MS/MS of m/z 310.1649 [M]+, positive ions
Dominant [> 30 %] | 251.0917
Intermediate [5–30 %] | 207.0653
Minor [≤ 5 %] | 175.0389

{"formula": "C16H24NO5+", "fragments": "251.0917 C13H15O5+; 207.0653 C11H11O4+; 175.0389 C10H7O3+", "smiles": "COc1cc(C=CC(=O)OCC[N+](C)(C)C)cc(OC)c1O", "name": "sinapine iodide", "instrument": "Orbitrap ID-X", "collision_energy": "NCE 30%"}
